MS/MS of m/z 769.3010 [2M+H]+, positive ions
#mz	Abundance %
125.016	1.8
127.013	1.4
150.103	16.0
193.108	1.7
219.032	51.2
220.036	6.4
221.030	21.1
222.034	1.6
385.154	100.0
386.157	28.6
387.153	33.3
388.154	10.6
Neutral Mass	384.1465
Formula	C19H21ClN6O
Groups	amide; benzene ring; pyrazole; aryl chloride
Smiles	O=C(NCc1nnc2n1CCCCC2)c1cnn(Cc2ccccc2Cl)c1
Instrument	Bruker timsTOF Pro 2
Collision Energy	60 eV
Ccs	263.7
